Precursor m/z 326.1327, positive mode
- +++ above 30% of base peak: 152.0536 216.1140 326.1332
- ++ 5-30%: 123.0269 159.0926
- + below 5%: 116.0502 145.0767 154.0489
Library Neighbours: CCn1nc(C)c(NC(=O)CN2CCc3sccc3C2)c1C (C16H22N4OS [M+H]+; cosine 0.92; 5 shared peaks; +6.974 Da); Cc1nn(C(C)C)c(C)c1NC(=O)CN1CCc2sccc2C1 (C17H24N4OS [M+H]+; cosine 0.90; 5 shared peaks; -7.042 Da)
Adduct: [M+H]+
Neutral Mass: 325.1249
Formula: C18H19N3OS
Fragments: 216.1140 C12H14N3O+; 159.0926 C10H11N2+; 152.0536 C8H10NS+
Groups: amide, tertiary amine, nitrile, benzene ring, thiophene
Smiles: CN(Cc1cccc(C#N)c1)C(=O)CN1CCc2sccc2C1
Name: N-[(3-cyanophenyl)methyl]-N-methyl-2-{4H,5H,6H,7H-thieno[3,2-c]pyridin-5-yl}acetamide
Instrument: Bruker timsTOF Pro 2
Collision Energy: 20 eV
Ccs: 182.5
